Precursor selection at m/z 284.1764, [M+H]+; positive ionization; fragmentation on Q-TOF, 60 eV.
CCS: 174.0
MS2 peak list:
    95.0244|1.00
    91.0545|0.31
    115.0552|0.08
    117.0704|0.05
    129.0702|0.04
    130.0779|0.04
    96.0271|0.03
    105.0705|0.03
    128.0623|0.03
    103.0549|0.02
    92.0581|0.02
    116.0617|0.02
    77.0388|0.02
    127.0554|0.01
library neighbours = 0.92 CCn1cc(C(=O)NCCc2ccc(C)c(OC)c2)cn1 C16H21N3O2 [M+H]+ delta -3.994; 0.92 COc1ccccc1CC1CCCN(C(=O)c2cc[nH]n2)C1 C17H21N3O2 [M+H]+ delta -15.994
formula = C17H21N3O
smiles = CCn1nccc1C(=O)N1CC(CC)(c2ccccc2)C1
